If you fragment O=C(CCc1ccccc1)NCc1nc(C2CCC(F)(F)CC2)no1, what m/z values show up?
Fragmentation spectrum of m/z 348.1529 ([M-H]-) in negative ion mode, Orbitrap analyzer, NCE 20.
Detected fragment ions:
+++ (over 30%): 148.0756 [C9H10NO-]; 71.0243 [C2H3N2O-]; 41.9979 [CNO-]
++ (5 to 30%): 348.1504 [C18H20F2N3O2-]; 203.0811 [C11H11N2O2-]; 176.0703; 158.0598; 99.0190; 98.0113
+ (up to 5%): 199.0674; 160.0759 [C10H10NO-]
